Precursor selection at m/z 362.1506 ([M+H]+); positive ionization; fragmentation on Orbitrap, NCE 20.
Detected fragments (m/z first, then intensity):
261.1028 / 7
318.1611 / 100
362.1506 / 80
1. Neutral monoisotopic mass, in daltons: 361.1438
2. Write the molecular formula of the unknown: C18H20FN3O4
3. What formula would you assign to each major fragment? 318.1611 C17H21FN3O2+, 261.1028 C14H14FN2O2+
4. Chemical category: Organoheterocyclic compounds > Quinolines and derivatives > Quinoline carboxylic acids
5. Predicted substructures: carboxylic acid; tertiary amine; aniline nitrogen; benzene ring; pyridine; piperazine; aryl fluoride
6. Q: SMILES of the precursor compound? C(=O)(O)c1cn2c3c(c(N4CCN(C)CC4)c(F)cc3c1=O)OCC2C
7. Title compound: Levofloxacin
